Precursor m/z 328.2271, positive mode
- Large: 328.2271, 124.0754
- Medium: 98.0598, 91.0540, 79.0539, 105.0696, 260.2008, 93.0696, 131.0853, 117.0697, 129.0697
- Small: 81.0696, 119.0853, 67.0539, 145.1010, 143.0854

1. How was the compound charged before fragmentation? [M+H]+
2. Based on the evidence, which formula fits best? C21H29NO2
3. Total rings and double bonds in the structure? 8
4. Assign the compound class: Steroids and steroid derivatives / Estrane steroids
5. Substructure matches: alcohol, alkyne, steroid-type tetracycle
6. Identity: Norelgestromin
7. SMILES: C1CC(=NO)C=C2CCC3C(CCC4(CC)C3CCC4(O)C#C)C12
8. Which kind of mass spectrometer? Orbitrap ID-X
9. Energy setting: NCE 20/45/60 merged
